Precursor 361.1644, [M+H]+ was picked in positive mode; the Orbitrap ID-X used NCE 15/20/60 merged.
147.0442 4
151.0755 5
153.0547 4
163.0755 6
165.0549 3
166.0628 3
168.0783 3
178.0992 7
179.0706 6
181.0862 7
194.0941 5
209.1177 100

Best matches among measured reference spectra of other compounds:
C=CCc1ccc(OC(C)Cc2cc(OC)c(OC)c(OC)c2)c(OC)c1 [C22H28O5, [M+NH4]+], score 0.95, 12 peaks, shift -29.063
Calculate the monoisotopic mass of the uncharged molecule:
360.1573
Possible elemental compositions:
C20H24O6 (-0.5 ppm), C16H28F4S2 (+0.7 ppm), C14H30Cl2N2O4 (-3.2 ppm), C13H30ClFN4S2 (-3.7 ppm), C10H26Cl2N8O2 (+4.3 ppm); 39 CHNOPSFCl formulas within 5 ppm
So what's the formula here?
C20H24O6
Translate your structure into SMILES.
COc1cc(C=O)ccc1OC(C)Cc1cc(OC)c(OC)c(OC)c1
